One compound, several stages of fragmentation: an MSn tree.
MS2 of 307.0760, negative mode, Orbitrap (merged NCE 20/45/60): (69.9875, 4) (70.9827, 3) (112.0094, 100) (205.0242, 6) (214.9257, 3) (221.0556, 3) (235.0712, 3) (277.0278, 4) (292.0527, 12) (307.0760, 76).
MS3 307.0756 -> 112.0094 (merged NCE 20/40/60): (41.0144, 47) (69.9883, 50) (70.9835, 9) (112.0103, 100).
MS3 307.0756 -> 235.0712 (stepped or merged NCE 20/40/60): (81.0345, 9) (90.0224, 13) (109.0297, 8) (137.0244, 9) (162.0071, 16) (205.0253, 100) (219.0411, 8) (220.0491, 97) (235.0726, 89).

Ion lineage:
C14H15N2O4S- -(C10H11O4)-> C4H4N2S-
- Ion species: [M-H]-
- What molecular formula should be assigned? C14H16N2O4S
- Which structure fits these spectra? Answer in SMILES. COc1cc(C(=O)Nc2nc(C)cs2)cc(OC)c1OC
